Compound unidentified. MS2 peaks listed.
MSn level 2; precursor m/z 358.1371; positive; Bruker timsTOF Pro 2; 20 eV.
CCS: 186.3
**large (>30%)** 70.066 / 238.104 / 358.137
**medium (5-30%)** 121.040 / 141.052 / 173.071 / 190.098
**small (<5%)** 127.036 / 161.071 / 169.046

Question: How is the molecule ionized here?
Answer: [M+H]+
Question: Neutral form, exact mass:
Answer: 357.1289
Question: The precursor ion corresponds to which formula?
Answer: C19H18F2N3O2+
Question: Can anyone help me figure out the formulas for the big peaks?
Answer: 238.104 C13H14F2NO+, 190.098 C10H12N3O+, 141.052 C8H7F2+, 121.040 C6H5N2O+, 70.066 C4H8N+
Question: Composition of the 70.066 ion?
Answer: C4H8N+
Question: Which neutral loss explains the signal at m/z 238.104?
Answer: C6H4N2O
Question: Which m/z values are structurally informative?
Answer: 70.066 = pyrrolinium (proline/pyrrolidine immonium)
Question: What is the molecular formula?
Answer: C19H17F2N3O2
Question: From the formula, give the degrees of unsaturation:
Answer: 12
Question: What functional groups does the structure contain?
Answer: amide, nitrile, benzene ring, pyridine, pyrrolidine, aryl fluoride
Question: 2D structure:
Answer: O(c1ccc(C#N)cn1)C1CCN(C(=O)CCc2ccc(F)cc2F)C1
